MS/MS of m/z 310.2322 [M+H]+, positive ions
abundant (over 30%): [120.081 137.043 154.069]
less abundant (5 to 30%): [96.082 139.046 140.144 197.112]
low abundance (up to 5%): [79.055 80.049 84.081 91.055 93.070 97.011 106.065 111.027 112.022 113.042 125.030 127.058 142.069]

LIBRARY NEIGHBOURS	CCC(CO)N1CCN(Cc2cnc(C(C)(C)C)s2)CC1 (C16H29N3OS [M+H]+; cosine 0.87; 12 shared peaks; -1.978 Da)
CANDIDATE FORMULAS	C17H31N3S (+3.4 ppm), C9H27N9O3 (+4.0 ppm), C13H31N3O5 (-4.7 ppm); 11 CHNOPSFCl formulas within 10 ppm
FORMULA	C17H31N3S
SMILES	CC1(C)CC(NCc2cnc(C(C)(C)C)s2)CC(C)(C)N1
INSTRUMENT	Bruker timsTOF Pro 2
COLLISION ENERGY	40 eV
CCS	182.6
